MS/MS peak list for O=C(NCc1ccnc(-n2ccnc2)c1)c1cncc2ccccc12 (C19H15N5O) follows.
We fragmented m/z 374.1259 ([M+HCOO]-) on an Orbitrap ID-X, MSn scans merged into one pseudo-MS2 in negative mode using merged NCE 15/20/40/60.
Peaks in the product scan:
44.998 Th / 2.4
50.003 Th / 5.1 C3N-
67.030 Th / 20.9 C3H3N2-
93.046 Th / 16.1
101.040 Th / 3.9
117.046 Th / 2.8 C7H5N2-
128.050 Th / 37.3 C9H6N-
144.057 Th / 45.3 C8H6N3-
199.062 Th / 10.8 C10H7N4O-
328.120 Th / 100.0 C19H14N5O-
